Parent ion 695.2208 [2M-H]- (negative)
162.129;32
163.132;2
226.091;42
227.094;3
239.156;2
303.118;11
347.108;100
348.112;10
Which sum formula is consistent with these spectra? C17H20N2O4S. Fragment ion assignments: 226.091 C11H16NO2S-, 162.129 C11H16N-. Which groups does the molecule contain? carboxylic acid, aniline nitrogen, sulfonamide, benzene ring, pyridine. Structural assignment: CN(c1ccc(C(C)(C)C)cc1)S(=O)(=O)c1cc(C(=O)O)ccn1. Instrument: Bruker timsTOF Pro 2. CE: 20/40/60 eV combined. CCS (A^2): 252.1.
